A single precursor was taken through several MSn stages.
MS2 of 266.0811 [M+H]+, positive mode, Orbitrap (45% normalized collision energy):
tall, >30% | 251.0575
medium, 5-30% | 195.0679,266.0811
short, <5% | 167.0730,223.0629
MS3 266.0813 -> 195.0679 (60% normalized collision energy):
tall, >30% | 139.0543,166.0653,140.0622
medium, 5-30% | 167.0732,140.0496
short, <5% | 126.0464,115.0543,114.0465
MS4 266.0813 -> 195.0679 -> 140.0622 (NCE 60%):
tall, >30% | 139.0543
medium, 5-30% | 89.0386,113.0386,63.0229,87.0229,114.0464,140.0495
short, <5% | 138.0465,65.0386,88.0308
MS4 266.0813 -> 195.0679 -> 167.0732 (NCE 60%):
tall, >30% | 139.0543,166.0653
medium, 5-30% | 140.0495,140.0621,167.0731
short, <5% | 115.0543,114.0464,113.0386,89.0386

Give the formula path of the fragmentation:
C16H12NO3+ -(C3H3O2)-> C13H9NO+ -(C2HNO)-> C11H8+
C16H12NO3+ -(C3H3O2)-> C13H9NO+ -(CO)-> C12H9N+
FORMULA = C16H11NO3
NP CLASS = Alkaloids > Tyrosine alkaloids > Aporphine alkaloids
NAME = Piperolactam A
SMILES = Oc1c(OC)cc2c3c(cc4ccccc4c13)NC2=O
REPORTED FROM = Piper longum, Houttuynia cordata, Piper sanctum, among others
